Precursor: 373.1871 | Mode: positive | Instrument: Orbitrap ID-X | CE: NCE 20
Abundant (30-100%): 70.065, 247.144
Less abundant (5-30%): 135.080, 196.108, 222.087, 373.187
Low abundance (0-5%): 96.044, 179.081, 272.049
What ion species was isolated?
[M+H]+
How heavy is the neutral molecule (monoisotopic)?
372.1798
Precursor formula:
C19H25N4O4+
MS2 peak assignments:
247.144 C14H19N2O2+, 135.080 C9H11O+, 70.065 C4H8N+
Calculated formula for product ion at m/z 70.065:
C4H8N+
How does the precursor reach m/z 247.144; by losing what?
C5H6N2O2
Diagnostic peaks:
70.065 = pyrrolinium (proline/pyrrolidine immonium)
Which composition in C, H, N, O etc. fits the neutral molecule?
C19H24N4O4
Index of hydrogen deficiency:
10
What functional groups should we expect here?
methoxy, urea, benzene ring, pyrrolidine
Top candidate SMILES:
COc1ccc(CCNC(=O)N2CCC(Oc3nccnc3OC)C2)cc1
